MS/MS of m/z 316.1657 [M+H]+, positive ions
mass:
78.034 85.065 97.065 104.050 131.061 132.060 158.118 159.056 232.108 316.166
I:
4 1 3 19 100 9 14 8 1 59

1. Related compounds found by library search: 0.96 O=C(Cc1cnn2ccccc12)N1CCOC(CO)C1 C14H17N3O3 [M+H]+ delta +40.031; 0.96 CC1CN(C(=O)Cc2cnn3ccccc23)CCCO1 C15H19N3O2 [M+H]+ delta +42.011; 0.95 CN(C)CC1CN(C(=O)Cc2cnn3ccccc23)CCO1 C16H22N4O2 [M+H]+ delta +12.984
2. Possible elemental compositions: C17H21N3O3 (+0.4 ppm), C13H25F3NO2P (+2.9 ppm), C14H22FN3O4 (-3.2 ppm), C14H28ClF2NS (-4.7 ppm); 34 CHNOPSFCl formulas within 10 ppm
3. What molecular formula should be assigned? C17H21N3O3
4. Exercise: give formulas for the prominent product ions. 159.056 C9H7N2O+; 158.118 C8H16NO2+; 131.061 C8H7N2+; 97.065 C6H9O+; 78.034 C5H4N+
5. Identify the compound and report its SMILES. O=C(Cc1cnn2ccccc12)N1CCOC(C2CCCO2)C1
6. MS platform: Bruker timsTOF Pro 2
7. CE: 20/40/60 eV combined
8. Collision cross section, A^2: 178.8
